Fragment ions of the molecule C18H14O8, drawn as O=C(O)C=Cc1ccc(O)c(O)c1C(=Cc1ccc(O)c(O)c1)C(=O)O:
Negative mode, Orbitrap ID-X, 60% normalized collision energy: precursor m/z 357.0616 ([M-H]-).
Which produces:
>30% | 109.0292 [C6H5O2-]
5-30% | 159.0450 [C10H7O2-]
<5% | 158.0373 [C10H6O2-]	147.0450 [C9H7O2-]	145.0294 [C9H5O2-]	123.0449	121.0293	108.0214 [C6H4O2-]
